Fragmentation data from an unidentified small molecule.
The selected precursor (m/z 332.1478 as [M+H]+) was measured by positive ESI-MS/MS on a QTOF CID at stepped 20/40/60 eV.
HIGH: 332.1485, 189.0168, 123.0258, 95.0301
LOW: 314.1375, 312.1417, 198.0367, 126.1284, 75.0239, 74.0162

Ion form [M+H]+; neutral M computed as 332.1478 - 1.0073 = 331.1405.
Taking C16H20F3NO3 from the 47 candidates at 10 ppm (+3.0 ppm error, RDBE 6).
Main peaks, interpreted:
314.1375 C16H19F3NO2+, loss of water (H2O)
312.1417 C16H20F2NO3+, loss of hydrogen fluoride (FH)
189.0168 C8H4F3O2+, loss of C8H17NO
The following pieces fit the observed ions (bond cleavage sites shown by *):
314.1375 *CC1(CCC)CCN(C(=O)c2ccccc2OC(F)(F)F)C1
189.0168 *C(=O)c1ccccc1OC(F)(F)F
Solution: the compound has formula C16H20F3NO3 and SMILES CCCC1(CO)CCN(C(=O)c2ccccc2OC(F)(F)F)C1.
